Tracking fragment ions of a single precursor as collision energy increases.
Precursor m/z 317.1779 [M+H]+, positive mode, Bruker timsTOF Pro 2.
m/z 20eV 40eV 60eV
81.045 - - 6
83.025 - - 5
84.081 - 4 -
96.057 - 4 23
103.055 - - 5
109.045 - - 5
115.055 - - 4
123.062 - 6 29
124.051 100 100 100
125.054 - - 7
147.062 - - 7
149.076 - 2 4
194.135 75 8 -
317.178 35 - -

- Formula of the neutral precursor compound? C17H21FN4O
- Give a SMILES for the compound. Cc1cc(F)ccc1C1CCN(C(=O)Nc2ccnn2C)CC1
